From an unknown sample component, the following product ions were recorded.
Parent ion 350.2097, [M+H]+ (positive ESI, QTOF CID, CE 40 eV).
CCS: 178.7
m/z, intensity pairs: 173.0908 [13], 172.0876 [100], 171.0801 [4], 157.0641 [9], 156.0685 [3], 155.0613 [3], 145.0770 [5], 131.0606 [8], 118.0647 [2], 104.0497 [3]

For [M+H]+ the neutral molecule weighs 350.2097 - 1.0073 = 349.2024.
10 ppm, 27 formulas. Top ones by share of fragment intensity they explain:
C16H24FN7O -0.6 ppm, 91%
C18H28ClN5 -2.6 ppm, 90%
C19H23N7 +2.7 ppm, 91%
C18H27N3O4 +6.5 ppm, 90%
C16H27N7S -7.0 ppm, 91%
Fragment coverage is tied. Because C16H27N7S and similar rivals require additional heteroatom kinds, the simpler C19H23N7 is chosen (+2.7 ppm; RDBE 12).
Fragment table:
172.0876 C10H10N3+, loss of C9H14N4
171.0801 C10H9N3+, loss of C9H15N4
157.0641 C9H7N3+, loss of C10H17N4
156.0685 C10H8N2+, loss of C9H16N5
145.0770 C9H9N2+, loss of C10H15N5
131.0606 C8H7N2+, loss of C11H17N5
The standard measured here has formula C19H23N7 and structure Cn1cc(CNC2CCCN(c3cccnn3)C2)c(-c2ccncc2)n1.
Note: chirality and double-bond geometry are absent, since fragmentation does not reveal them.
